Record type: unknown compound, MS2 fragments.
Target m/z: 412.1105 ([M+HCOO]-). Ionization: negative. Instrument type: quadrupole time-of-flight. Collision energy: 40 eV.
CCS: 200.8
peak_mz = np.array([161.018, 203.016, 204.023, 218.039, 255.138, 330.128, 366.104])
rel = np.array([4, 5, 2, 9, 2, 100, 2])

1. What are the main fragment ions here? 330.128 C17H20N3O2S-, 218.039 C10H8N3OS-, 161.018 C8H5N2S-
2. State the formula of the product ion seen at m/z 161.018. C8H5N2S-
3. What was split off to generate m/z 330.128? CH3ClO2
4. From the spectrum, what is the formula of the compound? C17H22ClN3O2S
5. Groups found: amide; alcohol; thiophene; pyrazole; aryl chloride
6. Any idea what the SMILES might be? Cn1cc(C(=O)NCC2(O)CCCCCC2)c(-c2ccc(Cl)s2)n1
